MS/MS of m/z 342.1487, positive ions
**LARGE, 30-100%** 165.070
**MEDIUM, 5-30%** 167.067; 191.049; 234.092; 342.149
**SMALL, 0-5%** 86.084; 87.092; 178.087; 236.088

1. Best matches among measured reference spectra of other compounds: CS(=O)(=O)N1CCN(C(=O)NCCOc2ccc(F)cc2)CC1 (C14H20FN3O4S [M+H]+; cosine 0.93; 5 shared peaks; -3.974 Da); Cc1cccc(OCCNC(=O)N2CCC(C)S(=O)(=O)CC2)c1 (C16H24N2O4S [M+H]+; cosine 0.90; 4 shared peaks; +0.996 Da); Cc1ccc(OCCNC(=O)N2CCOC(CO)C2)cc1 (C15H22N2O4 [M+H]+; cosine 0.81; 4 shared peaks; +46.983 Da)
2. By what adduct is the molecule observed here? [M+H]+
3. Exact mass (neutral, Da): 341.1409
4. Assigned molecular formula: C15H23N3O4S
5. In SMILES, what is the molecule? c1cc(OCCNC(=O)N2CCN(S(C)(=O)=O)CC2)ccc1C
6. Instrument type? Bruker timsTOF Pro 2
7. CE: 20 eV
8. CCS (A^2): 176.5
